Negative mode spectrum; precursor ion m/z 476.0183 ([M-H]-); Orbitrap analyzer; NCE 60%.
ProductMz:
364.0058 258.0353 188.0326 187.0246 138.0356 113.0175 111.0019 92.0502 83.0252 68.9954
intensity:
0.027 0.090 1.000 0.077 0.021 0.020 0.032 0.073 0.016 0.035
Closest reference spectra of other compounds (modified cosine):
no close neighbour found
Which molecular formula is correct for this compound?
C15H13F6N3O4S2
Elemental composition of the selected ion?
C15H12F6N3O4S2-
Peak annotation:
188.0326 C8H5F3NO-; 111.0019 C4H3N2S-; 92.0502 C6H6N-; 68.9954 CF3-
Putative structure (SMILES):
CC(=O)Nc1nc(C)c(S(=O)(=O)Nc2ccc(C(O)(C(F)(F)F)C(F)(F)F)cc2)s1
